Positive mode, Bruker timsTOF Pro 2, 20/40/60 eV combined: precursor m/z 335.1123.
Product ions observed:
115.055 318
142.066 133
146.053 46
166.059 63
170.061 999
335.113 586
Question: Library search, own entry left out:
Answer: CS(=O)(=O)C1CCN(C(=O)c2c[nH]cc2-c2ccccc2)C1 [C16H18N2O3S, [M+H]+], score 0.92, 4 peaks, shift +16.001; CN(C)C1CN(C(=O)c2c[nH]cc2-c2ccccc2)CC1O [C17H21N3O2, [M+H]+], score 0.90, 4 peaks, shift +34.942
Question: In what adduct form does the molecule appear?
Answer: [M+H]+
Question: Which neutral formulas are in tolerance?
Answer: C16H13F3N4O (+2.6 ppm), C12H18F4O6 (+3.2 ppm), C10H16ClFN8O2 (-5.5 ppm), C13H23ClF3O2P (-7.8 ppm); 80 CHNOPSFCl formulas within 10 ppm
Question: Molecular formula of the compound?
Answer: C16H13F3N4O
Question: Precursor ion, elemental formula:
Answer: C16H14F3N4O+
Question: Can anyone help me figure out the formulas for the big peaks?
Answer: 170.061 C11H8NO+, 166.059 C5H7F3N3+, 146.053 C5H6F2N3+, 142.066 C10H8N+
Question: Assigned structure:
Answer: Cc1c(C(F)(F)F)n[nH]c1NC(=O)Cc1cnc2ccccc2c1
